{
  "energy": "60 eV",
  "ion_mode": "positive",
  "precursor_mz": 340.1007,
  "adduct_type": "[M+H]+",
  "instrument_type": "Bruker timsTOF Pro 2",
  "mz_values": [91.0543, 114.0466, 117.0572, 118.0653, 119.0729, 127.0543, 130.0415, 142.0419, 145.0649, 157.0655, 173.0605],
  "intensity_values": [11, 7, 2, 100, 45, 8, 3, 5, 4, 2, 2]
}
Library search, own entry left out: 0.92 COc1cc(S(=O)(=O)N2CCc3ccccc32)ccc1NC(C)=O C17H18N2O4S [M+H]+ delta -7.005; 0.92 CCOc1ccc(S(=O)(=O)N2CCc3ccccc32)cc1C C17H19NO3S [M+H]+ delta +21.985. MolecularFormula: C19H17NO3S. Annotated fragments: 119.0729 C8H9N+, 118.0653 C8H8N+, 91.0543 C7H7+. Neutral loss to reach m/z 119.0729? C11H9O3S. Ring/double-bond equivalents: 12. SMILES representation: COc1ccc(S(=O)(=O)N2CCc3ccccc32)c2ccccc12.
